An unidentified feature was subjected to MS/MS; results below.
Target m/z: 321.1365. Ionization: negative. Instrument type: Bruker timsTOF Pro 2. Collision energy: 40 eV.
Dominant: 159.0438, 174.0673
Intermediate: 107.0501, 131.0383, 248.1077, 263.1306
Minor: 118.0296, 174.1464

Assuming [M-H]-, what neutral mass results? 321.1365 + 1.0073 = 322.1438 Da.
Of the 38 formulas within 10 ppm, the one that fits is C18H18N4O2 (+2.5 ppm, RDBE 12).
Explaining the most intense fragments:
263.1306 C16H15N4-, loss of C2H2O2
174.0673 C9H8N3O-, loss of C9H9NO
118.0296 C7H4NO-, loss of C11H13N3O
107.0501 C7H7O-, loss of C11H10N4O
Putative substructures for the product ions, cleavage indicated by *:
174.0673 *Oc1ccc(-c2ncnn2C)cc1
118.0296 *C(=O)Nc1cccc(*)c1
107.0501 *COc1ccc(*)cc1
Match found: C18H18N4O2 / Cc1cccc(NC(=O)COc2ccc(-c3ncnn3C)cc2)c1
